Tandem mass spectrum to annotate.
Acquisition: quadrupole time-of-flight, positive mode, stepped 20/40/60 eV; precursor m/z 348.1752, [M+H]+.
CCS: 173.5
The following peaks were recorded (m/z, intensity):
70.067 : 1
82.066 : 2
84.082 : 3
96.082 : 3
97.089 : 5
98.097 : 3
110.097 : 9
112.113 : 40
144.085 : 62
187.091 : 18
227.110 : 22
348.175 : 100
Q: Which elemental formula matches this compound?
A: C18H25N3O2S
Q: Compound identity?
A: 3-[({5-[(2,5-dimethylphenoxy)methyl]-1,3,4-oxadiazol-2-yl}sulfanyl)methyl]-1-methylpiperidine
Q: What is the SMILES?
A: c1(C)ccc(C)c(OCc2nnc(SCC3CCCN(C)C3)o2)c1
